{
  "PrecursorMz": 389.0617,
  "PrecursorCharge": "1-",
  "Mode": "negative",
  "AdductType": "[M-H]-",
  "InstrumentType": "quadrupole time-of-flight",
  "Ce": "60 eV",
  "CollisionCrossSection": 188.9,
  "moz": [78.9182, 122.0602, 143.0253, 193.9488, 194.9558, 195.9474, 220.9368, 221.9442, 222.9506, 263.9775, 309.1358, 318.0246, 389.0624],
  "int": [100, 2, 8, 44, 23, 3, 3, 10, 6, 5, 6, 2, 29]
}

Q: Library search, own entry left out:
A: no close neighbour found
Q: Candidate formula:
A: C17H19BrN4O2
Q: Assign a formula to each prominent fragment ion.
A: 309.1358 C17H17N4O2-; 263.9775 C10H7BrN3O-; 222.9506 C8H4BrN2O-; 221.9442 C8H3BrN2O-; 194.9558 C7H4BrN2-; 193.9488 C7H3BrN2-; 143.0253 C8H3N2O-; 78.9182 Br-
Q: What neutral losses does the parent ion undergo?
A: BrH (hydrogen bromide) to 309.1358
Q: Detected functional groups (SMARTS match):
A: amide, lactam, pyridine, piperidine, aryl bromide
Q: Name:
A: 8-{5-bromo-1H-pyrrolo[2,3-b]pyridine-3-carbonyl}-2-methyl-2,8-diazaspiro[4.5]decan-1-one
Q: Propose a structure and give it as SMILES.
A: CN1CCC2(CCN(C(=O)c3c[nH]c4ncc(Br)cc34)CC2)C1=O
